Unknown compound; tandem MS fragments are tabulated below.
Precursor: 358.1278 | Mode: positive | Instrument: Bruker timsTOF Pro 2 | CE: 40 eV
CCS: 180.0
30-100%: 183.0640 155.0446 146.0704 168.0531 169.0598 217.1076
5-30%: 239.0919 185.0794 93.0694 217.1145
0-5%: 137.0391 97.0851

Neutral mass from [M+Na]+: 358.1278 - 22.9892 = 335.1386 Da.
We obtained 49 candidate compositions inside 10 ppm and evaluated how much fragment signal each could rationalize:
C18H17N5O2 +1.1 ppm, 97%
C13H20F3N5S -1.7 ppm, 99%
C15H18FN5O3 -2.4 ppm, 99%
C16H22N3O3P -3.9 ppm, 99%
C16H16F3N5 +8.4 ppm, 99%
Coverage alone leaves C18H17N5O2 and C16H16F3N5 tied. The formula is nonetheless C18H17N5O2 (+1.1 ppm, RDBE 13).
Fragment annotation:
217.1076 C11H13N4O+, loss of C7H4NNaO
185.0794 C8H10N4Na+, loss of C10H7NO2
183.0640 C8H8N4Na+, loss of C10H9NO2
168.0531 C8H7N3Na+, loss of C10H10N2O2
146.0704 C8H8N3+, loss of C10H9N2NaO2
Candidate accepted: CC(Oc1ccccc1C#N)C(=O)N(C)Cc1nnc2ccccn12, C18H17N5O2.
